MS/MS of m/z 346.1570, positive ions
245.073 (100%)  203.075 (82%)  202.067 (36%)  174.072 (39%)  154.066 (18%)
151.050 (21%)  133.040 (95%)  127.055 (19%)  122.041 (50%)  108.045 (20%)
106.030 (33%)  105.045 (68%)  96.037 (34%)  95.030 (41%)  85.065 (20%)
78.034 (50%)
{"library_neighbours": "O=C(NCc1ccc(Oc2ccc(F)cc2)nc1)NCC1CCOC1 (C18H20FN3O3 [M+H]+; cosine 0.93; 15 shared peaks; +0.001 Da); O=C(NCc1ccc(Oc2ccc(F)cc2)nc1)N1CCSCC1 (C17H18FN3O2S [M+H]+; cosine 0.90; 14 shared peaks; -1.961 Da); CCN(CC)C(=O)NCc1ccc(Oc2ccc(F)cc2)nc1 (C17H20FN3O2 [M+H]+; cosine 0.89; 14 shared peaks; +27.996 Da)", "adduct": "[M+H]+", "formula": "C18H20FN3O3", "fragments": "245.073 C13H10FN2O2+, 203.075 C12H10FNO+, 202.067 C12H9FNO+, 174.072 C11H9FN+, 105.045 C6H5N2+, 96.037 C6H5F+, 95.030 C6H4F+, 78.034 C5H4N+", "smiles": "O=C(NCc1ccc(Oc2ccc(F)cc2)nc1)NCC1CCCO1", "instrument": "Bruker timsTOF Pro 2", "collision_energy": "60 eV", "ccs": "188.7"}
